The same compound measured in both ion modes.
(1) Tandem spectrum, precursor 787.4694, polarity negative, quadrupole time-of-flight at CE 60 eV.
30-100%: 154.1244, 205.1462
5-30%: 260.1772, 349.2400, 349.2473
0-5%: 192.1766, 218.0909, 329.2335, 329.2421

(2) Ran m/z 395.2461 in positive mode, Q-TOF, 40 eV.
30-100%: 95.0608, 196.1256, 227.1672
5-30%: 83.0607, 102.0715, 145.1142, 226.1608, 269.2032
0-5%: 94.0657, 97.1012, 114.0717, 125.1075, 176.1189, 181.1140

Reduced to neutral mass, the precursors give 394.2383 from 787.4694 as [2M-H]-; 394.2388 from 395.2461 as [M+H]+.
Formula: C20H31FN4O3
Fragments: from the [M+H]+ precursor, 227.1672 C11H20FN4+, 226.1608 C13H21FNO+, 196.1256 C10H15FN3+, 145.1142 C7H14FN2+, 95.0608 C5H7N2+
Smiles: C1C(F)CC(CN(C)C(=O)C2(C(=O)O)CCCCCC2)N1Cc1nccn1C
